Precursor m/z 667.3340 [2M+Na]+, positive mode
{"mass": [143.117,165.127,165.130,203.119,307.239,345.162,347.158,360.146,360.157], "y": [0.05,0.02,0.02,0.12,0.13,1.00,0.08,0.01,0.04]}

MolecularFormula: C17H26N2O2S. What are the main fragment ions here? 143.117 C7H15N2O+. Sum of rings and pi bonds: 6. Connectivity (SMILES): CC(C)Sc1ccc(C(C)NC(=O)N2CCCC(O)C2)cc1. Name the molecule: 3-hydroxy-N-{1-[4-(propan-2-ylsulfanyl)phenyl]ethyl}piperidine-1-carboxamide. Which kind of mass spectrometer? Bruker timsTOF Pro 2. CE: stepped 20/40/60 eV. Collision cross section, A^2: 254.8.
